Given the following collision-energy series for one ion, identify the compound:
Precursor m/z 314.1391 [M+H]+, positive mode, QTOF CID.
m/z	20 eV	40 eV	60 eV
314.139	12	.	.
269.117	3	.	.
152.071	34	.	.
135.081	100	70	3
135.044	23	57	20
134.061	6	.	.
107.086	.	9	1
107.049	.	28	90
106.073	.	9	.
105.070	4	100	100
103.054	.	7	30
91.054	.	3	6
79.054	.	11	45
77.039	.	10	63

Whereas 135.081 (C9H11O+) is the most intense fragment under gentle conditions, 105.070 (C8H9+) prevails under harsh ones.
- Which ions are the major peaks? 152.071 C8H10NO2+, 135.081 C9H11O+, 135.044 C8H7O2+, 107.049 C7H7O+, 105.070 C8H9+, 103.054 C8H7+, 79.054 C6H7+, 77.039 C6H5+
- Assigned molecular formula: C18H19NO4
- Name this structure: 4-{[2-(2-methoxy-5-methylphenyl)acetamido]methyl}benzoic acid
- In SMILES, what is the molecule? COc1ccc(C)cc1CC(=O)NCc1ccc(C(=O)O)cc1
